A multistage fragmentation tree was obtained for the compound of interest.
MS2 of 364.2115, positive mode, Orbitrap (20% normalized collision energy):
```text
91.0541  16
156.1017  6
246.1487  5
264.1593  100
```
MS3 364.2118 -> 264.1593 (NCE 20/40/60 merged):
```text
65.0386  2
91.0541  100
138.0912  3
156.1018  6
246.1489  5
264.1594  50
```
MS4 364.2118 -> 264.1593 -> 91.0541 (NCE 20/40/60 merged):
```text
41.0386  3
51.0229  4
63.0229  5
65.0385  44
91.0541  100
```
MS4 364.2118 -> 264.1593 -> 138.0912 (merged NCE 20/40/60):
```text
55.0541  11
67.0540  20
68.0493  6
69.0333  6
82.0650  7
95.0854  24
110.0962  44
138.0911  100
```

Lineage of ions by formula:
C20H30NO5+ -(C5H8O2)-> C15H22NO3+ -(C8H15NO3)-> C7H7+
C20H30NO5+ -(C5H8O2)-> C15H22NO3+ -(C7H10O2)-> C8H12NO+
What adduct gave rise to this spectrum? [M+H]+
Which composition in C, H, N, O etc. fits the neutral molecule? C20H29NO5
2D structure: CC(C(=O)OCc1ccccc1)C(O)C1CCCN1C(=O)OC(C)(C)C
